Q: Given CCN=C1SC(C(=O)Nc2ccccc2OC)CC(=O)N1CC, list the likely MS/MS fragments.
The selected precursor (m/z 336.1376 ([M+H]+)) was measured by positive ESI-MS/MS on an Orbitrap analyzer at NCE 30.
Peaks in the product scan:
- big peaks: 133.0795	185.0383	185.0743	204.0657	213.0694
- mid-size peaks: 46.0652	126.0550	157.0431	176.0708	336.1376
- small peaks: 124.0757	238.0534
